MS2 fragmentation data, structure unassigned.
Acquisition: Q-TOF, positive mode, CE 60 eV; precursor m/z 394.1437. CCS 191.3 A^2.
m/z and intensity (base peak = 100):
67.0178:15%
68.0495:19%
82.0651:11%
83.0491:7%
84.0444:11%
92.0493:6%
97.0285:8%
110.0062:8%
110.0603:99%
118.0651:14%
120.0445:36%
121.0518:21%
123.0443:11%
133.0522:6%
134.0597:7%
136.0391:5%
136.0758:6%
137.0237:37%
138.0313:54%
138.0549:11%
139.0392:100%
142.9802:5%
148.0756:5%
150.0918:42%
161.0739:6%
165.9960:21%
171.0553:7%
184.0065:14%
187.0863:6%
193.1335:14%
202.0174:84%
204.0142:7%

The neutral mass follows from [M+H]+ as 394.1437 - 1.0073 = 393.1364 Da.
Mass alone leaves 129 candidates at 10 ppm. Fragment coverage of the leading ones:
C17H21FN5O3P -0.5 ppm, 99%
C18H21ClFN5O2 -0.9 ppm, 99%
C18H23N3O5S +1.5 ppm, 100%
C19H25ClN3O2P -2.2 ppm, 99%
C16H28NO6PS -2.7 ppm, 99%
Equal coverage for C18H23N3O5S and C17H21FN5O3P in the MS/MS; the formula we report is C18H23N3O5S (+1.5 ppm, RDBE 9).
Peak-by-peak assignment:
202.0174 C7H8NO4S+, loss of C11H16N2O
165.9960 C7H4NO2S+, loss of C11H20N2O3
150.0918 C9H12NO+, loss of C9H12N2O4S
120.0445 C7H6NO+, loss of C11H18N2O4S
110.0603 C6H8NO+, loss of C12H16N2O4S
Identity: 4-[4-(2-methoxyphenyl)piperazine-1-carbonyl]-2,5-dimethylfuran-3-sulfonamide, C18H23N3O5S, structure COc1ccccc1N1CCN(C(=O)c2c(C)oc(C)c2S(N)(=O)=O)CC1.
